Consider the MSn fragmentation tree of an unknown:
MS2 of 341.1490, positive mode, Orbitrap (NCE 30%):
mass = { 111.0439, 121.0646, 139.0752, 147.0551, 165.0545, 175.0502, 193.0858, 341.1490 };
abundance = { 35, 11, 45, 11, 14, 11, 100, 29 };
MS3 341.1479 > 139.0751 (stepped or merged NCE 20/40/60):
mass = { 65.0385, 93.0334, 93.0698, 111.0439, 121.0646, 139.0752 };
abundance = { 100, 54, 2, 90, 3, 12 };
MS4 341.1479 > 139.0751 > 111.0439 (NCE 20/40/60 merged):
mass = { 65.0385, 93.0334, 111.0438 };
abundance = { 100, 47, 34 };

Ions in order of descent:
C19H21N2O4+ -(C11H10N2O2)-> C8H11O2+ -(C2H4)-> C6H7O2+
adduct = [M+H]+
formula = C19H20N2O4
smiles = CCOc1ccc(C(=O)Nc2ccc3c(c2)CC(=O)N3)cc1OCC
